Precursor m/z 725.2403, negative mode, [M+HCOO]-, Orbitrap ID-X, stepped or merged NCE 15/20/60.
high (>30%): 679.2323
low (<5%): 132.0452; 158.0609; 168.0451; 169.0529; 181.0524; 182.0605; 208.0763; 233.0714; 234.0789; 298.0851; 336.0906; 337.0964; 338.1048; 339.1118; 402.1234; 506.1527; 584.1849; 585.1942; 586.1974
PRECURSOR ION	C45H33N4O6-
FORMULA	C44H32N4O4
RDBE	31
GROUPS	phenol, benzene ring
SMILES	Oc1cccc(-c2c3nc(c(-c4cccc(O)c4)c4ccc([nH]4)c(-c4cccc(O)c4)c4nc(c(-c5cccc(O)c5)c5ccc2[nH]5)CC4)C=C3)c1
NAME	Temoporfin
